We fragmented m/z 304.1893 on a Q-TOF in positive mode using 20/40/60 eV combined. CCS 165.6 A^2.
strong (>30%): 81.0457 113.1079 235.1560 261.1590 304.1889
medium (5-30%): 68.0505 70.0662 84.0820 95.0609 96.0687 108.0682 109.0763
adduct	[M+H]+
formula	C14H21N7O
smiles	CN(C)C1CN(C(=O)CCc2cn[nH]c2)CC1n1ccnn1
